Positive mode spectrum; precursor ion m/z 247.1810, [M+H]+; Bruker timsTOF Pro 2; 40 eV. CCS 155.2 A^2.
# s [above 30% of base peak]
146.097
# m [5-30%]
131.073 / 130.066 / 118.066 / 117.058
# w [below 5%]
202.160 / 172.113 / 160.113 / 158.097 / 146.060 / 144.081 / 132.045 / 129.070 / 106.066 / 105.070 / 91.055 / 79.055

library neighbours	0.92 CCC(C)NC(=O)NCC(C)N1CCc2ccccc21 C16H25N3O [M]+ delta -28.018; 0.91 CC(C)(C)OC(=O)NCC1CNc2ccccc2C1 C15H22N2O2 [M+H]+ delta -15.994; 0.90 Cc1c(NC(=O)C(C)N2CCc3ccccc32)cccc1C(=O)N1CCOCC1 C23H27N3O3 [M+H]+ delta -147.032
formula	C15H22N2O
precursor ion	C15H23N2O+
groups	amide, aniline nitrogen, benzene ring
smiles	CC(C)CN1c2ccccc2C(C(N)=O)CC1C
